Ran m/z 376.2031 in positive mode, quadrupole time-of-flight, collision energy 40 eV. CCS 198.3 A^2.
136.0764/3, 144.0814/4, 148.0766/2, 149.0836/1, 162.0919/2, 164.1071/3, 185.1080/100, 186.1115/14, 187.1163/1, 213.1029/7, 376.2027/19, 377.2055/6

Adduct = [M+H]+
Formula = C23H25N3O2
Smiles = COc1ccc2c(c1)CCCN2C(=O)Cc1c(C)nn(-c2ccccc2)c1C
